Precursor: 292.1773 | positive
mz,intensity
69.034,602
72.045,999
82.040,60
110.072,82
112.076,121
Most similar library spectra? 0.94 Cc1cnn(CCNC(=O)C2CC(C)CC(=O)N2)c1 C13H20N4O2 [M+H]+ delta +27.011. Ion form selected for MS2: [M+H]+. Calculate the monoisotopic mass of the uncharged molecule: 291.1695. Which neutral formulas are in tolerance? C14H21N5O2 (+1.7 ppm), C11H22FN5O3 (-2.2 ppm), C12H26N3O3P (-4.0 ppm), C13H26ClN3O2 (-4.6 ppm), C9H21F4N5O (+6.2 ppm); 9 CHNOPSFCl formulas within 10 ppm. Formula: C14H21N5O2. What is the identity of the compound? (2S,4S)-N-[2-(3-cyclopropyl-4H-1,2,4-triazol-4-yl)ethyl]-4-methyl-6-oxopiperidine-2-carboxamide. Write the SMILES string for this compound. CC1CC(=O)NC(C(=O)NCCn2cnnc2C2CC2)C1. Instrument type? Bruker timsTOF Pro 2. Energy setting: 60 eV. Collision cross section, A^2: 163.1.
